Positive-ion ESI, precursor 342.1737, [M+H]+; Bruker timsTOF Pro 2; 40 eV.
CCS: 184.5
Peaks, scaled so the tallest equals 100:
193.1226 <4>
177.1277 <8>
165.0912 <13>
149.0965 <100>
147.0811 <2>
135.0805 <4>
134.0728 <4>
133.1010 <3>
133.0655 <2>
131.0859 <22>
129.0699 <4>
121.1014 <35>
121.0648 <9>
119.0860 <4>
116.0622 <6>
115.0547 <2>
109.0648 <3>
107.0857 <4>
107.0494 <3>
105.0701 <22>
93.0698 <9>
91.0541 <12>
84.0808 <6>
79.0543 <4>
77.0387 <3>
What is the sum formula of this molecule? C17H27NO4S. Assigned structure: CC(C)c1cc(S(=O)(=O)NCC2CCCO2)c(C)cc1OCC.
